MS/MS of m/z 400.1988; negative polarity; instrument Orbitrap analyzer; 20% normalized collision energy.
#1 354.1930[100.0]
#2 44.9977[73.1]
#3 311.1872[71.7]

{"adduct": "[M+HCOO]-", "candidate_formulas": "C19H25N5O2 (-0.6 ppm), C10H27FN9O2P (-1.0 ppm), C16H29ClF3N3 (+1.1 ppm), C16H34FNO2S2 (-2.5 ppm), C14H28F3N5S (-3.3 ppm); 15 CHNOPSFCl formulas within 5 ppm", "formula": "C19H25N5O2", "smiles": "CC(C)(C)c1nn(-c2ccccc2)cc1C(=O)NC1CCN(C(N)=O)C1"}
